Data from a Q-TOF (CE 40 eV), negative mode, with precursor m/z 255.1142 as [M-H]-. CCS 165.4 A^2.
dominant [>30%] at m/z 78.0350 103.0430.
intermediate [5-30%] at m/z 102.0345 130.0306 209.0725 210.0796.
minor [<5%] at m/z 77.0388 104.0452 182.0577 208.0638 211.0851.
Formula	C15H16N2O2
Groups	amide; benzene ring; pyridine
Smiles	CCOCc1ccc(NC(=O)c2ccncc2)cc1
